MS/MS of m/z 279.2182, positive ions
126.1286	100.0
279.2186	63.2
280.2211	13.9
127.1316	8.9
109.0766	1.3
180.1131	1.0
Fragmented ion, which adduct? [M+H]+
Empirical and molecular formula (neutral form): C15H26N4O
Precursor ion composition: C15H27N4O+
Q: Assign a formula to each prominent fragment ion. 126.1286 C8H16N+
Write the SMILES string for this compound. CC(C(=O)NCCc1nccn1C)N1CCCCCC1
Instrument: Bruker timsTOF Pro 2
Energy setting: 20 eV
Collision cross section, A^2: 169.4
